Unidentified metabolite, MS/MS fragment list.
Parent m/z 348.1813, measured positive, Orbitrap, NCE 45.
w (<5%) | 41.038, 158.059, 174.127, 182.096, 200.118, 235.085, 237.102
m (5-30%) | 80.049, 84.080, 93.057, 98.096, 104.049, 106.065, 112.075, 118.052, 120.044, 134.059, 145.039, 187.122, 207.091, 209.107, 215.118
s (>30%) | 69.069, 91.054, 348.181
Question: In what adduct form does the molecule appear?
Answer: [M+H]+
Question: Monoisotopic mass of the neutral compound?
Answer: 347.1746
Question: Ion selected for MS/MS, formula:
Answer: C20H22N5O+
Question: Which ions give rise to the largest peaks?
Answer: 112.075 C6H10NO+; 93.057 C6H7N+; 91.054 C7H7+; 84.080 C5H10N+; 80.049 C5H6N+; 69.069 C5H9+
Question: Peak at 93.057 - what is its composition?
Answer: C6H7N+
Question: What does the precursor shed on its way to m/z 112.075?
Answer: C14H12N4
Question: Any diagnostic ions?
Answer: 91.054 = benzyl/tropylium, 84.080 = tetrahydropyridinium (piperidine type)
Question: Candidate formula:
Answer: C20H21N5O
Question: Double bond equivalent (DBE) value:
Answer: 13
Question: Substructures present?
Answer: amide; benzene ring; pyridine; piperidine
Question: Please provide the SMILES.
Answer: O=C(c1nnn(Cc2ccccc2)c1-c1ccncc1)N1CCCCC1
